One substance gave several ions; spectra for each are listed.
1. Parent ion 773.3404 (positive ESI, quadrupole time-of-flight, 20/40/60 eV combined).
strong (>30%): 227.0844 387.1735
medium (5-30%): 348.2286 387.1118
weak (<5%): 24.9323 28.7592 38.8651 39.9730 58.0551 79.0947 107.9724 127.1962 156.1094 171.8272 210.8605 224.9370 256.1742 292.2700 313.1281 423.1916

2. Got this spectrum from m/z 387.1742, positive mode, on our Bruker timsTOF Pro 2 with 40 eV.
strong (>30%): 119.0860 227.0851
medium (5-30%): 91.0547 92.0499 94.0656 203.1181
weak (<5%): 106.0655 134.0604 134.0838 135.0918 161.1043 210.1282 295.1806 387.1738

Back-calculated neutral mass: 386.1666 from 773.3404 as [2M+H]+, 386.1669 from 387.1742 as [M+H]+.
Empirical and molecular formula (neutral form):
C21H26N2O3S
Assign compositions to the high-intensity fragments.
from the [2M+H]+ precursor, 387.1735 C21H27N2O3S+; 227.0844 C10H15N2O2S+
Propose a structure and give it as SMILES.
CC(C)(CC(=O)N(Cc1cccnc1)C1CCS(=O)(=O)C1)c1ccccc1
